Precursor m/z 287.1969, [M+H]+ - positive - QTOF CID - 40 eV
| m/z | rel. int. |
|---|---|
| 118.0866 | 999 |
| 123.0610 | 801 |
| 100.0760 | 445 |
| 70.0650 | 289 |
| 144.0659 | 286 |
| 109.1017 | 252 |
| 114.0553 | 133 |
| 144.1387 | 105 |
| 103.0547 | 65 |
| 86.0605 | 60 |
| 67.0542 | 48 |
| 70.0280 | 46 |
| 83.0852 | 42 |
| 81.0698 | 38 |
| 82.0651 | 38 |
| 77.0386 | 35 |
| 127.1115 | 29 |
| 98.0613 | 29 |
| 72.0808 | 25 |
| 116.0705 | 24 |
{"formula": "C14H26N2O4", "smiles": "C1COCC(CO)N1C(=O)NCC1CCC(C)(C)CO1"}
